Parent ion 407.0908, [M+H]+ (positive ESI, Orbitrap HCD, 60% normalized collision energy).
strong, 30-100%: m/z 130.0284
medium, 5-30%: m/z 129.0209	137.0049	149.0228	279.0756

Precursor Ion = C21H16ClN4O3+
Fragments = 279.0756 C16H11N2O3+, 130.0284 C8H4NO+, 129.0209 C5H6ClN2+
Formula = C21H15ClN4O3
Groups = amide; methoxy; nitrile; benzene ring; pyridine; aryl chloride
Smiles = COc1ccc(NC(=O)c2ccc(C#N)cc2)c(C(=O)Nc2ccc(Cl)cn2)c1
